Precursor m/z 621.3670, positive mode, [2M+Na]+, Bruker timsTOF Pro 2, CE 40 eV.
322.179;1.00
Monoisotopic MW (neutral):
299.1885
Write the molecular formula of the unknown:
C19H25NO2
